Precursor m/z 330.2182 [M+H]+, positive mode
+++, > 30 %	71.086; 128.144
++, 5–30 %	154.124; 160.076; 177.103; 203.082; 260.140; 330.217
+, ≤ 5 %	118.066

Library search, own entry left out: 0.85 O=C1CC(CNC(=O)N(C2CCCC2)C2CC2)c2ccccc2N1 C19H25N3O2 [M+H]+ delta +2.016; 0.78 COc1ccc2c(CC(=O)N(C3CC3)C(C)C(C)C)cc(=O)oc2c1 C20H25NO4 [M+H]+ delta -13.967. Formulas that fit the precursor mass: C14H30F3N3S (-1.0 ppm), C19H27N3O2 (+1.8 ppm), C17H32NO3P (-3.2 ppm), C17H26F3N3 (+9.2 ppm); 20 CHNOPSFCl formulas within 10 ppm. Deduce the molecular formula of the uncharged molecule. C19H27N3O2. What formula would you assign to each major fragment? 177.103 C10H13N2O+; 128.144 C8H18N+; 71.086 C5H11+. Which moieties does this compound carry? lactam; urea; benzene ring. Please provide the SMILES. CC(C)C(C)N(C(=O)NCC1CC(=O)Nc2ccccc21)C1CC1. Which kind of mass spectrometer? Bruker timsTOF Pro 2. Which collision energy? 20 eV. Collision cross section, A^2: 180.2.
